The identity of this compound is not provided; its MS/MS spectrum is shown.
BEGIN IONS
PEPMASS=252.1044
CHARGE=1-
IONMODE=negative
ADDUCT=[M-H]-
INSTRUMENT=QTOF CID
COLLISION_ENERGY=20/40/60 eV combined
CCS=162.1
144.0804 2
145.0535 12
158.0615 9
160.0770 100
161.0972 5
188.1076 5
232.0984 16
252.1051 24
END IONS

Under [M-H]-, neutral M equals 252.1044 + 1.0073 = 253.1117 Da.
15 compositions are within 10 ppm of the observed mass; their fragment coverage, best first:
C13H16FNO3 +1.0 ppm, 100%
C6H16FN7OS -1.7 ppm, 100%
C8H17ClFN5O +4.4 ppm, 100%
C6H13F2N7O2 +7.1 ppm, 100%
C11H13F2N5 -8.8 ppm, 100%
Fragment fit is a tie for C13H16FNO3 and C11H13F2N5. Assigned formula C13H16FNO3 (+1.0 ppm, RDBE 6).
Key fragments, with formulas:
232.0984 C13H14NO3-, loss of hydrogen fluoride (FH)
188.1076 C12H14NO-, loss of CHFO2
160.0770 C10H10NO-, loss of C3H5FO2
158.0615 C10H8NO-, loss of C3H7FO2
145.0535 C9H7NO-, loss of C4H8FO2
Interpreted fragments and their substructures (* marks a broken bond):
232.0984 *c1ccccc1C(C)(C)C(=O)NC(C)C(=O)O
188.1076 *c1ccccc1C(C)(C)C(=O)NC(*)C
160.0770 *NC(=O)C(C)(C)c1ccccc1*
158.0615 *NC(=O)C(C)(C)c1ccccc1*
All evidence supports C13H16FNO3 with the connectivity C(=O)(NC(C)C(=O)O)C(C)(C)c1ccccc1F.
